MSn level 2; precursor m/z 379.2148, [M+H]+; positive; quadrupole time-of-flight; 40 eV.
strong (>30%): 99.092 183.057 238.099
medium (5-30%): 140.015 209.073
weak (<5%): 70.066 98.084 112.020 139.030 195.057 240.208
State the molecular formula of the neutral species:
C19H27FN4O3
List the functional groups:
amide, tertiary amine, pyridine, piperazine, aryl fluoride
Structure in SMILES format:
CC1CCC(NC(=O)CN2CCN(C(=O)c3cc(F)c[nH]c3=O)CC2)CC1
Chemical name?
2-[4-(5-fluoro-2-hydroxypyridine-3-carbonyl)piperazin-1-yl]-N-(4-methylcyclohexyl)acetamide
